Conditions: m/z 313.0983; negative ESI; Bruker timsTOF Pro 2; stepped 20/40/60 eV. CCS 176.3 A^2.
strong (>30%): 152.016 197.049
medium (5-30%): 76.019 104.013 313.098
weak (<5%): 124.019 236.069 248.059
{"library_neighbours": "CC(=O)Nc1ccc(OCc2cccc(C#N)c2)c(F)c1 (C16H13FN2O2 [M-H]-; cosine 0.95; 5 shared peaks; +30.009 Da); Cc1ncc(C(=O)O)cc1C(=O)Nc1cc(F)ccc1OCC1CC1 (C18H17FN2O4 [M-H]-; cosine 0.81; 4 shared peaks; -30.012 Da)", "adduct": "[M-H]-", "candidate_formulas": "C13H14N8S (-2.0 ppm), C17H15FN2O3 (-3.5 ppm), C13H11FN8O (+5.1 ppm), C10H21ClFN4O2P (-6.0 ppm); 53 CHNOPSFCl formulas within 10 ppm", "formula": "C17H15FN2O3", "fragments": "248.059 C15H8N2O2-, 197.049 C9H8FNO3-, 152.016 C7H3FNO2-, 104.013 C6H2NO-", "smiles": "COCC(=O)Nc1ccc(OCc2cccc(C#N)c2)c(F)c1"}
